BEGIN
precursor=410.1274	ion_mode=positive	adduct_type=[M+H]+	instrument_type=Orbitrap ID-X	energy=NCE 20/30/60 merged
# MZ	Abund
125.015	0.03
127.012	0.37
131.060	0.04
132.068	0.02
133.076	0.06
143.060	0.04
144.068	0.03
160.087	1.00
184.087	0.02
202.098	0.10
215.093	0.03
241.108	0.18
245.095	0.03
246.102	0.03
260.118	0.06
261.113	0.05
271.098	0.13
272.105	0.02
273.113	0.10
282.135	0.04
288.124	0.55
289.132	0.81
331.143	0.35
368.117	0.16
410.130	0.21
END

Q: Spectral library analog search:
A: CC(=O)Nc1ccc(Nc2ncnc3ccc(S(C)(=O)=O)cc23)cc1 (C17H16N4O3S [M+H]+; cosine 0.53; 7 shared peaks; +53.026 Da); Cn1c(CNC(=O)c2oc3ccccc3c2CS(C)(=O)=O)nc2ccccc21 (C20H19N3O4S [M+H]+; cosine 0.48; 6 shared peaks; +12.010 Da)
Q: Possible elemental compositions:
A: C14H26F3NO5S2 (-0.8 ppm), C19H21ClFN3O4 (-0.8 ppm), C20H19N5O3S (-1.8 ppm); 88 CHNOPSFCl formulas within 5 ppm
Q: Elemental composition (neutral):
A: C20H19N5O3S
Q: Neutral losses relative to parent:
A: C2H2O (ketene) to 368.117
Q: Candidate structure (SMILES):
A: CC(=O)N1N=C(c2ccccc2NS(C)(=O)=O)CC1c1cccc2nccnc12
